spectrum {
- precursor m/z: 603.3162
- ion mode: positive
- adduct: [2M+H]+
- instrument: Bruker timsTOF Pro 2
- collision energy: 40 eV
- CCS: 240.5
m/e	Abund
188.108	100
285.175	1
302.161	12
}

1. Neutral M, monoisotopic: 301.1539
2. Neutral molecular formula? C15H19N5O2
3. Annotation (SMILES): O=C(NCc1n[nH]c(=O)[nH]1)c1ccc(N2CCCCC2)cc1
